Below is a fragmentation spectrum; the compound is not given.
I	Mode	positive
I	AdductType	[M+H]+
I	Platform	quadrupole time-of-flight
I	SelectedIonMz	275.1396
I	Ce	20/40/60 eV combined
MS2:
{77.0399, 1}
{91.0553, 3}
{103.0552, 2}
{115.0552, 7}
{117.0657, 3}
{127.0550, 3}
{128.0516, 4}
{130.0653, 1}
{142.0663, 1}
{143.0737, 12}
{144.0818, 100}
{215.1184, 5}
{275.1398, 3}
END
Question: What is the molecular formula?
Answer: C15H18N2O3
Question: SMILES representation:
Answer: COC(=O)C(C)NC(=O)Cn1cc(C)c2ccccc21
